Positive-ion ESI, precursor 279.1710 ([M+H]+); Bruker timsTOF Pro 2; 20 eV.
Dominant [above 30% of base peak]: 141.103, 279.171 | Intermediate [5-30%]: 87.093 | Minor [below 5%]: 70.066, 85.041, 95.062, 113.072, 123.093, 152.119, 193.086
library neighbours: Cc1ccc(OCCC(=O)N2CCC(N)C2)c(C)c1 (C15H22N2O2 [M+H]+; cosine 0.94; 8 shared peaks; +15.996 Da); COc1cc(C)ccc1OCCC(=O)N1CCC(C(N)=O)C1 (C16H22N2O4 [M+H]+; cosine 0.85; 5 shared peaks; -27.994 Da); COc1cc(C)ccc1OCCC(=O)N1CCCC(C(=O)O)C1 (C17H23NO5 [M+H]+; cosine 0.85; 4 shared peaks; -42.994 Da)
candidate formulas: C12H23FN2O4 (-1.7 ppm), C15H22N2O3 (+2.4 ppm), C14H27ClO3 (-4.1 ppm), C15H22F4 (-7.3 ppm); 13 CHNOPSFCl formulas within 10 ppm
formula: C15H22N2O3
rdbe: 6
smiles: C1CN(C(=O)CCOc2ccc(C)cc2OC)CC1N
